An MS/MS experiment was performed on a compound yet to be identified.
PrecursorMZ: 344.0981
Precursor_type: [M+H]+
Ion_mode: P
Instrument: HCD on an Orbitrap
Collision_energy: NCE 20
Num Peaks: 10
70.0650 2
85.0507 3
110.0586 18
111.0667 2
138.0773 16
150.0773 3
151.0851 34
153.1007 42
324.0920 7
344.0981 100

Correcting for [M+H]+, the parent compound comes out at 344.0981 - 1.0073 = 343.0908 Da.
Formula: C13H15F2N5O2S, -1.8 ppm, RDBE 8 (one of 38 candidates at 5 ppm).
Observed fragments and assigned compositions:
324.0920 C13H15FN5O2S+, loss of hydrogen fluoride (FH)
153.1007 C6H11N5+, loss of C7H5F2O2S
151.0851 C6H9N5+, loss of C7H7F2O2S
150.0773 C6H8N5+, loss of C7H8F2O2S
138.0773 C5H8N5+, loss of C8H8F2O2S
110.0586 C4H6N4+, loss of C9H10F2NO2S
We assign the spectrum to 1-[3-(difluoromethyl)benzenesulfonyl]-4-(1H-1,2,4-triazol-3-yl)piperazine, formula C13H15F2N5O2S, SMILES c1ccc(S(=O)(=O)N2CCN(c3ncn[nH]3)CC2)cc1C(F)F.
